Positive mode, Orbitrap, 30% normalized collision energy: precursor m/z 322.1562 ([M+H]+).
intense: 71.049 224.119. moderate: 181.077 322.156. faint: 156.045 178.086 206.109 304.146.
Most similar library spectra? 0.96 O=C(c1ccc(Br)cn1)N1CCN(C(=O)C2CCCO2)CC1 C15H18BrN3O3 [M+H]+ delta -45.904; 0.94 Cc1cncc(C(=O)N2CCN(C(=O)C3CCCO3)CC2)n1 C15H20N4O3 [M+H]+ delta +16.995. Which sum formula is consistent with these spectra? C16H20FN3O3. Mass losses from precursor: H2O (water) to 304.146. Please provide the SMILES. Cc1cnc(C(=O)N2CCN(C(=O)C3CCCO3)CC2)c(F)c1.
